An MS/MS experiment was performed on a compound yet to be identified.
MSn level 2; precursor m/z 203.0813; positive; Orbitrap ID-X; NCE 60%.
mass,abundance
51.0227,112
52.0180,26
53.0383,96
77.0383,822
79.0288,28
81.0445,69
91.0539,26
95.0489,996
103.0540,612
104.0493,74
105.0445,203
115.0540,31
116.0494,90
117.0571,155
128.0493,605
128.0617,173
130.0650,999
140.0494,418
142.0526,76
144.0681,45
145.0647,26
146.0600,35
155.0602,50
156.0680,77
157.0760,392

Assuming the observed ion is [M+H]+, M is 203.0813 - 1.0073 = 202.0740 Da.
At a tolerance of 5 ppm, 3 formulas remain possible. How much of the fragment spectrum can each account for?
C11H10N2O2 -1.0 ppm, 100%
C8H14ClF3 +2.0 ppm, 0%
C6H11ClN6 +3.2 ppm, 19%
C11H10N2O2 accounts for m/z 128.0493 as C9H6N+, something the runner-up C6H11ClN6 cannot do.
Selected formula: C11H10N2O2 (error -1.0 ppm, RDBE 8).
Assigned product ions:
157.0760 C10H9N2+, loss of formic acid (or H2O + CO) (CH2O2)
156.0680 C10H8N2+, loss of CH3O2
155.0602 C10H7N2+, loss of CH4O2
144.0681 C9H8N2+, loss of C2H3O2
142.0526 C9H6N2+, loss of C2H5O2
140.0494 C10H6N+, loss of CH5NO2
128.0493 C9H6N+, loss of C2H5NO2
81.0445 C4H5N2+, loss of C7H6O2
77.0383 C6H5+, loss of C5H6N2O2; phenyl
Putative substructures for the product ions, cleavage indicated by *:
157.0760 *Cn1ccc(-c2ccccc2)n1
156.0680 *Cn1ccc(-c2ccccc2)n1
155.0602 *Cn1ccc(-c2ccccc2)n1
144.0681 *n1ccc(-c2ccccc2)n1
Our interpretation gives (3-phenyl-1H-pyrazol-1-yl)acetic acid (C11H10N2O2): O=C(O)Cn1ccc(-c2ccccc2)n1
